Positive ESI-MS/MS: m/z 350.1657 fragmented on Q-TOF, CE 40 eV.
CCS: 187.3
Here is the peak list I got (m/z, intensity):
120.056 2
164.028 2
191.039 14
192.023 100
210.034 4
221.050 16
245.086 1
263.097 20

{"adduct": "[M+H]+", "precursor_ion": "C16H24N5O2S+", "formula": "C16H23N5O2S", "smiles": "CC(CNC(=O)c1csc(-c2cnn(C)c2)n1)CN1CCOCC1"}
